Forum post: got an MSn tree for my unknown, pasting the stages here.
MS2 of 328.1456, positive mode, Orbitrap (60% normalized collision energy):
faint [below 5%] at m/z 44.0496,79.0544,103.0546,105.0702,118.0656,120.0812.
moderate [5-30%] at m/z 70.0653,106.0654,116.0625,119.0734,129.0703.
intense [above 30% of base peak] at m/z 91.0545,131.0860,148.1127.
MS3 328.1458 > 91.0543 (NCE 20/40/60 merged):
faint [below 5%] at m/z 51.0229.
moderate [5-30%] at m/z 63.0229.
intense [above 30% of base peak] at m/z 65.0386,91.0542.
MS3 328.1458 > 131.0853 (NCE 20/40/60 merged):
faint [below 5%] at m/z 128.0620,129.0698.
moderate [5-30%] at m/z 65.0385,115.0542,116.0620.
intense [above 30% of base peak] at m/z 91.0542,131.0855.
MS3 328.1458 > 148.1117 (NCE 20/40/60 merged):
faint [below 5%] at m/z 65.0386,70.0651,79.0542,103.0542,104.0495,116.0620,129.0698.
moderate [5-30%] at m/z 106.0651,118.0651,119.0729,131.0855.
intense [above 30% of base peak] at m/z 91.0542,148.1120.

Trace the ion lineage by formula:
C18H19FN3O2+ -(C11H12FN3O2)-> C7H7+
C18H19FN3O2+ -(C8H8FN3O2)-> C10H11+
C18H19FN3O2+ -(C8H5FN2O2)-> C10H14N+
- How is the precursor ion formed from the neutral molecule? [M+H]+
- What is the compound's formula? C18H18FN3O2
- Identify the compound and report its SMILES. NC(=O)c1cc(NC(=O)NC2(Cc3ccccc3)CC2)ccc1F
